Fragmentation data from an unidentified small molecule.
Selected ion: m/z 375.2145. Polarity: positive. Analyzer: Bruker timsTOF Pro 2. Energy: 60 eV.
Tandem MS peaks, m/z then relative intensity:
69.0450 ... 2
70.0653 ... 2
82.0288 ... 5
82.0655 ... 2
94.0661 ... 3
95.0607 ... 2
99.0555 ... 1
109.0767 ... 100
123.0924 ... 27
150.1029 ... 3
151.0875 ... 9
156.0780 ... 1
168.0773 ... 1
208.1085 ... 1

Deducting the [M+H]+ adduct from the precursor gives 375.2145 - 1.0073 = 374.2072 Da.
Elemental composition C18H26N6O3 (+1.6 ppm, RDBE 9), picked from 58 formulas within 10 ppm.
Fragment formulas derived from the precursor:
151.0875 C8H11N2O+, loss of C10H16N4O2
123.0924 C7H11N2+, loss of C11H16N4O3
109.0767 C6H9N2+, loss of C12H18N4O3
82.0288 C4H4NO+, loss of C14H23N5O2
Structural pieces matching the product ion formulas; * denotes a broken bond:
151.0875 *C(=O)CCc1cc(C)n(C)n1
123.0924 *CCc1cc(C)n(C)n1
109.0767 *Cc1cc(C)n(C)n1
The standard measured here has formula C18H26N6O3 and structure C(=O)(CCc1cc(C)n(C)n1)NC1CCN(c2cc(=O)n(C)c(=O)n2C)C1.
